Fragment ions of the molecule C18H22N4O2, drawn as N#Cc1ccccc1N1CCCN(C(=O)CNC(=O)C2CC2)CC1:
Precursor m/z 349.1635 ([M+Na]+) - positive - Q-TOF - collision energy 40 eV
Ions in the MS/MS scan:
peak_mz	int	Annotation
82.0520	0.06	C4H6N2+
106.0649	0.04	C7H8N+
110.0472	0.58	C5H6N2O+
123.0544	0.04	C6H7N2O+
138.0790	1.00	C7H10N2O+
349.1638	0.19	C18H22N4NaO2+
Ion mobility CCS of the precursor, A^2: 178.7
